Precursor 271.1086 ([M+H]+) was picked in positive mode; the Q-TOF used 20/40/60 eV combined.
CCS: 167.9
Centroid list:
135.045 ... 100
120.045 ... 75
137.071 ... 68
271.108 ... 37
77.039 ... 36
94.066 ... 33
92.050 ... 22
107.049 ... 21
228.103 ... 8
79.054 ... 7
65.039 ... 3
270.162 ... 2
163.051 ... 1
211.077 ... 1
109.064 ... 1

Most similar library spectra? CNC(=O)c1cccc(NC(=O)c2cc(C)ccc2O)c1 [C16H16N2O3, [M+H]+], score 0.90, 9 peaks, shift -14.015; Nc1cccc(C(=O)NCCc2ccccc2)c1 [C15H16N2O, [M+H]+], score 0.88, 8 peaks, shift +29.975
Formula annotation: C15H14N2O3
Annotated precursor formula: C15H15N2O3+
Assigned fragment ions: 228.103 C14H14NO2+; 137.071 C7H9N2O+; 135.045 C8H7O2+; 120.045 C7H6NO+; 107.049 C7H7O+; 94.066 C6H8N+; 92.050 C6H6N+; 77.039 C6H5+
Do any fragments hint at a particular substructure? 77.039 = phenyl
Tentative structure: Cc1ccc(O)c(C(=O)Nc2ccc(C(N)=O)cc2)c1
Compound: N-(4-carbamoylphenyl)-2-hydroxy-5-methylbenzamide
